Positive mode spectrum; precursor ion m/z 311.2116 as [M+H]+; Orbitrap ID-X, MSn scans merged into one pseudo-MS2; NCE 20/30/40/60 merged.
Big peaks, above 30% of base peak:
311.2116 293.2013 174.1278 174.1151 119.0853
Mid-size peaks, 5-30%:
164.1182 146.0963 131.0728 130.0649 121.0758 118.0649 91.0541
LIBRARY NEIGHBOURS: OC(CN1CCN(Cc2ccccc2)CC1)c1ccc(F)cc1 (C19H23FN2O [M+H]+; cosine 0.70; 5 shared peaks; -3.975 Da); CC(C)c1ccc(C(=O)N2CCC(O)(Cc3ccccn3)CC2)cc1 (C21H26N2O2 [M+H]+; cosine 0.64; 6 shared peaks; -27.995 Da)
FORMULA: C20H26N2O
PRECURSOR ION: C20H27N2O+
FRAGMENTS: 293.2013 C20H25N2+, 174.1278 C12H16N+, 174.1151 C11H14N2+, 146.0963 C10H12N+, 119.0853 C9H11+
DIAGNOSTIC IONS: 91.0541 = benzyl/tropylium
RDBE: 9
SMILES: Cc1ccc(C(O)CN2CCN(c3ccccc3C)CC2)cc1
NAME: 1-(4-METHYLPHENYL)-2-[4-(2-METHYLPHENYL)PIPERAZIN-1-YL]ETHAN-1-OL
